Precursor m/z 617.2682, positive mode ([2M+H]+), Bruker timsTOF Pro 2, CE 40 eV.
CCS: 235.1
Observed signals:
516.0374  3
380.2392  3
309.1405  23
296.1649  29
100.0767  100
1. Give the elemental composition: C16H21ClN2O2
2. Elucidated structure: COC1CNC(C(=O)NC2CCCc3ccc(Cl)cc32)C1
3. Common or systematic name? (2R,4R)-N-[(1S)-7-chloro-1,2,3,4-tetrahydronaphthalen-1-yl]-4-methoxypyrrolidine-2-carboxamide
